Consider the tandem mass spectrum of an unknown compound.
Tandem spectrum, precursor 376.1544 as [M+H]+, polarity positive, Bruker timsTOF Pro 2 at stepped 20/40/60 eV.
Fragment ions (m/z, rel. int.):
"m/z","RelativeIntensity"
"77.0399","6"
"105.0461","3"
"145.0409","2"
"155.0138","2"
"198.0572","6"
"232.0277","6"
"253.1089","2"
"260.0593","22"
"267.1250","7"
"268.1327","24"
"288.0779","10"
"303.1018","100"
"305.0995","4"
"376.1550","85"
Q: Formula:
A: C18H22ClN5O2
Q: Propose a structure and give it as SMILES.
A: CN(C)C(=O)CN1CCN(c2cnn(-c3ccccc3)c(=O)c2Cl)CC1
